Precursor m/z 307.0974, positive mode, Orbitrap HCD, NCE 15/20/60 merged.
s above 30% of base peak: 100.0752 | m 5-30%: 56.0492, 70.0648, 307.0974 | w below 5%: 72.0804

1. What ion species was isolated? [M+H]+
2. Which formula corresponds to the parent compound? C12H14N6O2S
3. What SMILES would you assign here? Cc1cc(-c2nn3c(CN4CCOCC4)nnc3s2)no1
